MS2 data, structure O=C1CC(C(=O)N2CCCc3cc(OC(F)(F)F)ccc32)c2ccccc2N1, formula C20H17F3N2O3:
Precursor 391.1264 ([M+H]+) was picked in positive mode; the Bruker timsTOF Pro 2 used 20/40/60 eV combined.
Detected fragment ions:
```text
118.066 | 0.02 [C8H8N+];
128.050 | 0.45 [C9H6N+];
146.061 | 1.00;
190.048 | 0.05 [C8H7F3NO+];
218.079 | 0.13 [C10H11F3NO+];
391.127 | 0.12 [C20H18F3N2O3+]
```
CCS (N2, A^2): 183.8
